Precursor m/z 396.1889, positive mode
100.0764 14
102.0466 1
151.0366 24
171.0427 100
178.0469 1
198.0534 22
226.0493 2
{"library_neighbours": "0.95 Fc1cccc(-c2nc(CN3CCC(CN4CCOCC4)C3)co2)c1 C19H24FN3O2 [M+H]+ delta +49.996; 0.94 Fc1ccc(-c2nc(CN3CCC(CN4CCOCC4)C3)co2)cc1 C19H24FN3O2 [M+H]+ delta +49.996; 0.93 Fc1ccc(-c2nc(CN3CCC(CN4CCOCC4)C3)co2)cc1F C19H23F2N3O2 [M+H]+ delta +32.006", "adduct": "[M+H]+", "neutral_mass": "395.1821", "candidate_formulas": "C25H27ClFN (0.0 ppm), C20H24F3N3O2 (-1.1 ppm), C22H28ClF2NO (-2.8 ppm); 82 CHNOPSFCl formulas within 10 ppm", "formula": "C20H24F3N3O2", "rdbe": "9", "groups": "tertiary amine, benzene ring, morpholine, pyrrolidine, trifluoromethyl", "name": "4-{[1-({2-[4-(trifluoromethyl)phenyl]-1,3-oxazol-4-yl}methyl)pyrrolidin-3-yl]methyl}morpholine", "smiles": "FC(F)(F)c1ccc(-c2nc(CN3CCC(CN4CCOCC4)C3)co2)cc1", "instrument": "Bruker timsTOF Pro 2", "collision_energy": "60 eV", "ccs": "188.8"}
